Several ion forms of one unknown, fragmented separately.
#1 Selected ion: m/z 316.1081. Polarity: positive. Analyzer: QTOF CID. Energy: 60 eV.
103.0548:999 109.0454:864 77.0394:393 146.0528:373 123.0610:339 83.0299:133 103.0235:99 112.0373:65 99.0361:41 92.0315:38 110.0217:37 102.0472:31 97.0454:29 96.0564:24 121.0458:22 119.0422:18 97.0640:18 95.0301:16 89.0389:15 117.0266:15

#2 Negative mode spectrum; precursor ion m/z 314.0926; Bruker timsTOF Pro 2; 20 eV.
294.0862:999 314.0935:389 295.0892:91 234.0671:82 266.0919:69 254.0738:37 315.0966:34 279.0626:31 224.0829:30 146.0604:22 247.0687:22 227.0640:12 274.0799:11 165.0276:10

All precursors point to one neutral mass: 315.1008 from 316.1081 as [M+H]+, 315.0999 from 314.0926 as [M-H]-.
FORMULA: C14H13F4N3O
FRAGMENTS: from the [M-H]- precursor, 294.0862 C14H11F3N3O-; 279.0626 C13H8F3N3O-; 254.0738 C14H9FN3O-
SMILES: Cn1ncc(NC(=O)CCc2ccccc2F)c1C(F)(F)F
NAME: 3-(2-fluorophenyl)-N-[1-methyl-5-(trifluoromethyl)-1H-pyrazol-4-yl]propanamide
